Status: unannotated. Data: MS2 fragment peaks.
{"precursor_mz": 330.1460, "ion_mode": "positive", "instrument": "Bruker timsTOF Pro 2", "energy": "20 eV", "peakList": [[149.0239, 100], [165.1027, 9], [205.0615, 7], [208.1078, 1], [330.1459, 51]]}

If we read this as [M+H]+, the neutral should be 330.1460 - 1.0073 = 329.1387 Da.
With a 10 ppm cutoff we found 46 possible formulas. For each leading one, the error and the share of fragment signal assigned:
C14H20FN3O5 +0.1 ppm, 100%
C10H19N9O2S +1.5 ppm, 100%
C15H24NO5P -1.5 ppm, 100%
C17H19N3O4 +3.5 ppm, 100%
C15H16FN7O -4.0 ppm, 100%
Tie-break: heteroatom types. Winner C17H19N3O4 (+3.5 ppm, RDBE 10); runner-up C14H20FN3O5 needs more element kinds.
Assign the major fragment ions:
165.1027 C9H13N2O+, loss of C8H7NO3
149.0239 C8H5O3+, loss of C9H15N3O
Our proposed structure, Cc1nnc(CC2CCC(NC(=O)c3ccc4c(c3)OCO4)C2)o1, matches the formula C17H19N3O4.
